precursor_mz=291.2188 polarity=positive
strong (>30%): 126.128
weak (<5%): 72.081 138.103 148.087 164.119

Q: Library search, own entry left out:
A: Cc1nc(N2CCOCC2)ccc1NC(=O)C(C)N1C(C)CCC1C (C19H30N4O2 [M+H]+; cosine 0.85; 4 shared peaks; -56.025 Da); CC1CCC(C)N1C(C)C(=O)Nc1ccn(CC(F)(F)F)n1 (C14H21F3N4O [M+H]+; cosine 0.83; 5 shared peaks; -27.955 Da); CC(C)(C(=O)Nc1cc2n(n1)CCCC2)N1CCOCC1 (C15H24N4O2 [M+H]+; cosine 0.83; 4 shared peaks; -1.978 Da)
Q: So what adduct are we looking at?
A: [M+H]+
Q: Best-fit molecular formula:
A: C16H26N4O
Q: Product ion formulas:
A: 126.128 C8H16N+
Q: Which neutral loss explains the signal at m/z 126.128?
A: C8H11N3O
Q: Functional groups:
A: amide, tertiary amine, pyrazole
Q: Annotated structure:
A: Cc1c(C2CC2)n[nH]c1NC(=O)C(C)N1CCCCCC1
Q: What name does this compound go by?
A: 2-(azepan-1-yl)-N-(3-cyclopropyl-4-methyl-1H-pyrazol-5-yl)propanamide
Q: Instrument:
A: Bruker timsTOF Pro 2
Q: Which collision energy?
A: 40 eV
Q: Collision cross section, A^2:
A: 173.4
